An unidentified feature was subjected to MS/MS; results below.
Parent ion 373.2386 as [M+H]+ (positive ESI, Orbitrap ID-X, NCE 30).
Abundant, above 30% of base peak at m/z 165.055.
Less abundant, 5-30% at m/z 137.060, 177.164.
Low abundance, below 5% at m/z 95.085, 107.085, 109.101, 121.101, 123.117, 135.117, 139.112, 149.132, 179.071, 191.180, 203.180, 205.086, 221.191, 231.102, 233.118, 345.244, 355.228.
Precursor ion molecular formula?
C23H33O4+
Label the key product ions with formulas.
177.164 C13H21+; 165.055 C9H9O3+; 137.060 C8H9O2+
Determine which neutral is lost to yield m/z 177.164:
C10H12O4
Give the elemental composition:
C23H32O4
How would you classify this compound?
Carbonyl compounds
Predicted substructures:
ketone, aldehyde, phenol, benzene ring
Annotation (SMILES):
Cc1cc(O)c(CC=C(C)CCC2(C)C(C)CCC(=O)C2C)c(O)c1C=O
Exam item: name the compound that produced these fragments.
LL-Z1272.Episilon
